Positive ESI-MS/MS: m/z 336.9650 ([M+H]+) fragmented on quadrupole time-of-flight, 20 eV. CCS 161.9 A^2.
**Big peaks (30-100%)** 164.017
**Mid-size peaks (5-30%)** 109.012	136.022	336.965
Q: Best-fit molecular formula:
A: C13H9BrN2O2S
Q: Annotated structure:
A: O=c1ccc(Br)cn1Cc1coc(-c2cccs2)n1
